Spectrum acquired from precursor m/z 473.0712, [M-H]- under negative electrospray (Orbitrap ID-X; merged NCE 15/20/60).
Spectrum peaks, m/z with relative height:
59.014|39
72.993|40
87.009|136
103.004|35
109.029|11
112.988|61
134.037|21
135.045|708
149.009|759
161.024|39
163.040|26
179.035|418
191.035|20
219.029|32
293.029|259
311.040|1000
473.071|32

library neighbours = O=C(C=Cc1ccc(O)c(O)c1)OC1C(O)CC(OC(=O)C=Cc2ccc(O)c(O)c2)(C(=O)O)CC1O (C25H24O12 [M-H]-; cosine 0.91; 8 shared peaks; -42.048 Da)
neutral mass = 474.0798
formula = C22H18O12
fragments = 311.040 C13H11O9-, 293.029 C13H9O8-, 179.035 C9H7O4-, 149.009 C4H5O6-, 135.045 C8H7O2-, 112.988 C4HO4-, 87.009 C3H3O3-, 72.993 C2HO3-
diagnostic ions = 179.035 = caffeate; 59.014 = acetate or sugar cross-ring ion
np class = Shikimates and Phenylpropanoids / Phenylpropanoids (C6-C3) / Cinnamic acids and derivatives
name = Chicoric acid
smiles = O=C(C=Cc1ccc(O)c(O)c1)OC(C(=O)O)C(OC(=O)C=Cc1ccc(O)c(O)c1)C(=O)O
main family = Asteraceae
